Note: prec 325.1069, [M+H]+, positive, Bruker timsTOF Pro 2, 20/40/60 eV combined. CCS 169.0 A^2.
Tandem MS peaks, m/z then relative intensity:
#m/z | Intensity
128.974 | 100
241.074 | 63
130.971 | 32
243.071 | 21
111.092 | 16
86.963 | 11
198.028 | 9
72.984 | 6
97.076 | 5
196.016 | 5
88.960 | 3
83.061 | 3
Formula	C14H17ClN4O3
Smiles	Cc1nc(CN(C)C2CCN(C(=O)c3ccoc3Cl)C2)no1
